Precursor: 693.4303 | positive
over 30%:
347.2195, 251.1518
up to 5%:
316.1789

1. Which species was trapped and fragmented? [2M+H]+
2. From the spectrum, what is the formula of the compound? C17H26N6O2
3. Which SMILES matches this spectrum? n1c(CCCC)noc1CNC1CC(=O)N(C)C1c1cnn(C)c1C
4. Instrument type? Bruker timsTOF Pro 2
5. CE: 20 eV
6. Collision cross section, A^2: 266.1
